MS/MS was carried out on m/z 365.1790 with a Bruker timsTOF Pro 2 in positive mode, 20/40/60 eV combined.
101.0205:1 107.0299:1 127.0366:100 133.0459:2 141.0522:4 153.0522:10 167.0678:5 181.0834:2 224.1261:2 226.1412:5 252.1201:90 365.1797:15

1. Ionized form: [M+H]+
2. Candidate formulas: C18H22F2N4O2 (+1.8 ppm), C22H30Cl2 (-2.0 ppm), C16H30FN2O2PS (-8.9 ppm); 66 CHNOPSFCl formulas within 10 ppm
3. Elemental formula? C18H22F2N4O2
4. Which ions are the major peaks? 252.1201 C14H16F2NO+, 153.0522 C9H7F2+, 127.0366 C7H5F2+
5. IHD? 9
6. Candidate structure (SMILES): Cc1nc(CNC(=O)N2CCC(CCc3ccc(F)cc3F)CC2)no1
